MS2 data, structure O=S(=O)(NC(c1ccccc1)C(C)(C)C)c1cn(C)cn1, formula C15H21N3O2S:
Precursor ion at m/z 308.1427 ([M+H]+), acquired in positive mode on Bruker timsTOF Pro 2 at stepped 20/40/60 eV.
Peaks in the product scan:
big peaks	162.034,308.143
mid-size peaks	82.053,83.061,91.055
small peaks	81.045,105.070
